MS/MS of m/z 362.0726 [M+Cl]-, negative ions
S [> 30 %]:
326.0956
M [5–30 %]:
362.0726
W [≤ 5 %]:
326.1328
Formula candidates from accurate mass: C11H20Cl2FN5O (+0.9 ppm), C17H17N3O2S (-2.9 ppm), C11H22ClN3O4S (+3.8 ppm), C17H14FN3O3 (+3.9 ppm), C9H15F6N3O3 (+4.4 ppm); 32 CHNOPSFCl formulas within 5 ppm. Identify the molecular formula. C17H17N3O2S. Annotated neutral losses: ClH (hydrogen chloride) to 326.0956. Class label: Indolecarboxylic acids and derivatives. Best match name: N-{3-[(thiophen-2-ylcarbonyl)amino]propyl}-1H-indole-2-carboxamide. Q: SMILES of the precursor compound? O=C(NCCCNC(=O)c1cccs1)c1cc2ccccc2[nH]1. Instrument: Orbitrap ID-X. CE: NCE 15.
